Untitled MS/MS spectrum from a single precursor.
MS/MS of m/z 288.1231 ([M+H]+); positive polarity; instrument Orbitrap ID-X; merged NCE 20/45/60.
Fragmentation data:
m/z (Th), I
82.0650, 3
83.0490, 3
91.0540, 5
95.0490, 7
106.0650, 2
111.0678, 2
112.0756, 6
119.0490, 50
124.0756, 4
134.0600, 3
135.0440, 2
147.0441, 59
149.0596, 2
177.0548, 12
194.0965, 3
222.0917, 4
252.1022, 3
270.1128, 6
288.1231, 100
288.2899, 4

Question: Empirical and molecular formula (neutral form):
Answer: C16H17NO4
Question: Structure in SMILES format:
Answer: OC1C=C2CCN3Cc4cc5c(cc4C(C1O)C23)OCO5
Question: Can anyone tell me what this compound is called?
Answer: lycorine
